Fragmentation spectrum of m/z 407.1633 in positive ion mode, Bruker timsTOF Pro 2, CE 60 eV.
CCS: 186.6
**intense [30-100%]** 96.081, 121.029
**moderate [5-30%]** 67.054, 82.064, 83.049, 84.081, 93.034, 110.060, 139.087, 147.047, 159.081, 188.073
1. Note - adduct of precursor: [M+H]+
2. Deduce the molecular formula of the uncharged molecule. C20H26N2O5S
3. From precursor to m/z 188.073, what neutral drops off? C12H13NO3
4. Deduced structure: CS(=O)(=O)CC1(CC(=O)N2CCC3(CC2)CNC(=O)c2ccccc2O3)CC1
